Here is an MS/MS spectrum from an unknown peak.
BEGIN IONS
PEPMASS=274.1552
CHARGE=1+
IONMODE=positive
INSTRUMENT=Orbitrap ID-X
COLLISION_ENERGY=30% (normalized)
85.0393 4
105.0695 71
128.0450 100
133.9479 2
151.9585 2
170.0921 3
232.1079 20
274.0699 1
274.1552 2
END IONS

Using [M+H]+, the arithmetic 274.1552 - 1.0073 gives 273.1479 Da for M.
How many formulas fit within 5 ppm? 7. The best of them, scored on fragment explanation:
C15H19N3O2 +0.7 ppm, 98%
C8H19N9S -1.8 ppm, 46%
C12H20FN3O3 -3.5 ppm, 88%
Preferred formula C15H19N3O2 -- +0.7 ppm, RDBE 8, strongest fragment support.
Given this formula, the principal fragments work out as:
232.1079 C12H14N3O2+, loss of propene (C3H6)
128.0450 C4H6N3O2+, loss of C11H14
105.0695 C8H9+, loss of C7H11N3O2
85.0393 C3H5N2O+, loss of C12H15NO
Fragment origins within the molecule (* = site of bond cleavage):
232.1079 *n1c(=O)cc(NC(C)c2ccccc2)[nH]c1=O
128.0450 *Nc1cc(=O)n(*)c(=O)[nH]1
105.0695 *C(C)c1ccccc1
Which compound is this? Mavacamten, C15H19N3O2, SMILES CC(Nc1cc(=O)n(C(C)C)c(=O)[nH]1)c1ccccc1.
